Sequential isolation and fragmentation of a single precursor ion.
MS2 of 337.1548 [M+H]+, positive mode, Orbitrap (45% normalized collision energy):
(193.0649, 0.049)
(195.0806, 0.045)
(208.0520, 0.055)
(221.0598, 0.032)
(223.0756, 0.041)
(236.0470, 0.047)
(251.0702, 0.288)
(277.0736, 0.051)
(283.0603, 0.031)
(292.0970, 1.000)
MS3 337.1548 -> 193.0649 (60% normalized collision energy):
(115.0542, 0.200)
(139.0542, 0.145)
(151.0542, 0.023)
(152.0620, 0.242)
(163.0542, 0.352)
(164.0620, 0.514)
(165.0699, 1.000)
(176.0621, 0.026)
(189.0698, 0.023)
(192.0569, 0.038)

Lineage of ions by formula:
C20H21N2O3+ -(C6H12N2O2)-> C14H9O+
FORMULA: C20H20N2O3
CLASS: Organic oxygen compounds > Organooxygen compounds > Carbonyl compounds
SMILES: COc1ccc2occ(C(=O)c3ccc(N=C(C)N(C)C)cc3)c2c1
